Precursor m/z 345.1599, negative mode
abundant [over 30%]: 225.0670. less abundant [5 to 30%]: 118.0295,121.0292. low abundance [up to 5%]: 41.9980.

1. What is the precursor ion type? [M-H]-
2. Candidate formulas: C14H23F5N2O2 (-2.3 ppm), C22H22N2O2 (-2.7 ppm), C14H24ClFN6O (-3.6 ppm), C16H27ClN2O4 (+3.6 ppm), C14H29ClF2N2OS (+4.2 ppm); 26 CHNOPSFCl formulas within 5 ppm
3. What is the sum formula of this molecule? C22H22N2O2
4. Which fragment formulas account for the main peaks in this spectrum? 225.0670 C13H9N2O2-; 118.0295 C7H4NO-
5. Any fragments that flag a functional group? 41.9980 = cyanate
6. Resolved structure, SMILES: CCOc1ccc(C(Cc2ccccc2)NC(=O)c2ccncc2)cc1
7. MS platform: Orbitrap ID-X
8. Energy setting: NCE 60%
